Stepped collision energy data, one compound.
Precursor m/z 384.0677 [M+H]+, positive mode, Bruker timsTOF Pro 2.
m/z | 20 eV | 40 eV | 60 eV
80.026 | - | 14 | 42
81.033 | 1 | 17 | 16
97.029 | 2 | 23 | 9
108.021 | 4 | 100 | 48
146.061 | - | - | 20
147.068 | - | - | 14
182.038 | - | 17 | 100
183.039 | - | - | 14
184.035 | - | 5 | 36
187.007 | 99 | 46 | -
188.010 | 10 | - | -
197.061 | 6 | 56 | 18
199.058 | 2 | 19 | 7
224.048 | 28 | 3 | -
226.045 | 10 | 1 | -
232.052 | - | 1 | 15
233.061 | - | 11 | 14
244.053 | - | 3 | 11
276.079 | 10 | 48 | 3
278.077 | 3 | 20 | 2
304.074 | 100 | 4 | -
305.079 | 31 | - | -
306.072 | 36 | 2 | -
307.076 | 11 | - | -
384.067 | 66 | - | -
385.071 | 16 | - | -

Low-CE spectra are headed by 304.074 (C16H15ClNO3+); high-CE spectra are headed by 182.038 (C9H9ClNO+).
Question: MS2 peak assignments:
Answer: 304.074 C16H15ClNO3+; 276.079 C15H15ClNO2+; 244.053 C14H11ClNO+; 232.052 C13H11ClNO+; 224.048 C11H11ClNO2+; 187.007 C7H7O4S+; 182.038 C9H9ClNO+; 147.068 C9H9NO+
Question: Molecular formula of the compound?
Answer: C17H18ClNO5S
Question: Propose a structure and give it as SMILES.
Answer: COc1ccc(Cl)c2c1N(C(=O)c1ccc(CS(C)(=O)=O)o1)CCC2
